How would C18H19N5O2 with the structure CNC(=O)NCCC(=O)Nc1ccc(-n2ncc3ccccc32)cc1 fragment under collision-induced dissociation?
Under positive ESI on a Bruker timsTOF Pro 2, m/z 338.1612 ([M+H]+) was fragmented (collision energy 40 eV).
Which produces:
{87.055, 4} [C3H7N2O+]
{129.066, 5} [C5H9N2O2+]
{193.077, 7} [C13H9N2+]
{208.089, 8} [C13H10N3+]
{209.094, 6}
{210.103, 100} [C13H12N3+]
{222.103, 2} [C14H12N3+]
{234.103, 6} [C15H12N3+]
{236.083, 6} [C14H10N3O+]
{246.103, 2} [C16H12N3+]
{252.113, 5} [C15H14N3O+]
{264.113, 3} [C16H14N3O+]
{307.119, 7} [C17H15N4O2+]
